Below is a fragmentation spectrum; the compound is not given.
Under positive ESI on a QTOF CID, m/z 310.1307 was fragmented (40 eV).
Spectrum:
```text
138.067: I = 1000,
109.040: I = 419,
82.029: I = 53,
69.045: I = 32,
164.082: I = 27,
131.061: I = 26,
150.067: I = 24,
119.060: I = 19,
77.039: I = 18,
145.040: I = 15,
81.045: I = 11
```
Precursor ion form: [M+H]+
Predicted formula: C16H15N5O2
2D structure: COc1ccnc(N2CC(c3nc(-c4ccccc4)no3)C2)n1
Name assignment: 4-methoxy-2-[3-(3-phenyl-1,2,4-oxadiazol-5-yl)azetidin-1-yl]pyrimidine
